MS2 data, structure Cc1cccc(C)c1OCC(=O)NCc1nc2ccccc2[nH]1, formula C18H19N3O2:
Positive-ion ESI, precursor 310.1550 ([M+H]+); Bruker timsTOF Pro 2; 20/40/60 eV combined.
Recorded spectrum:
{"m_z": [103.0420,104.0497,105.0701,119.0608,130.0529,131.0608,132.0681,146.0718,148.0864,158.0479,189.0902,310.1556],
 "rel_int": [90,100,104,454,142,810,439,959,80,528,332,999]}
